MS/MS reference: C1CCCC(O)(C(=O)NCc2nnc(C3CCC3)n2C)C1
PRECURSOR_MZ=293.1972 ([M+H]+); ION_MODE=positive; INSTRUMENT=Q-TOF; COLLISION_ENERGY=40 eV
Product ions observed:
30-100%: m/z 150.103 [C8H12N3+]; 167.130 [C8H15N4+]; 122.072 [C6H8N3+]
5-30%: m/z 81.070 [C6H9+]; 139.098 [C6H11N4+]; 193.109 [C9H13N4O+]; 165.078 [C7H9N4O+]; 138.103 [C7H12N3+]
CCS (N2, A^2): 175.5
